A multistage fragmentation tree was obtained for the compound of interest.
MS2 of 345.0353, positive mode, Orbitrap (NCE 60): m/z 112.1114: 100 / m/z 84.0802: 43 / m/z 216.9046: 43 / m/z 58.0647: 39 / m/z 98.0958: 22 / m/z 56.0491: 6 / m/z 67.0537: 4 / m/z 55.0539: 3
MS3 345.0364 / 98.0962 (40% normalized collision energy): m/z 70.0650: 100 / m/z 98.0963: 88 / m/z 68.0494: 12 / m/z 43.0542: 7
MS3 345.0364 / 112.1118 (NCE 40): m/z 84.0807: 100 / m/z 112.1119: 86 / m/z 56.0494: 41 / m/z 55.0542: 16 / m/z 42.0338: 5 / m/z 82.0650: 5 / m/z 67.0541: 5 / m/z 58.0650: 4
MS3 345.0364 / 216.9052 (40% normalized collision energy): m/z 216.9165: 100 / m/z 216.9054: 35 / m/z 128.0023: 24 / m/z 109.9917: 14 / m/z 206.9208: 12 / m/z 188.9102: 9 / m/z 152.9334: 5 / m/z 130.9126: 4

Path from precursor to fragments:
C14H19BrClN2O+, minus C8H7BrClNO gives C6H12N+
C14H19BrClN2O+, minus C7H5BrClNO gives C7H14N+
C14H19BrClN2O+, minus C7H16N2 gives C7H3BrClO+
By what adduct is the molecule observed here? [M+H]+. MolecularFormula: C14H18BrClN2O. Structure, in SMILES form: CCN1CCCC1CNC(=O)c1cc(Br)ccc1Cl.
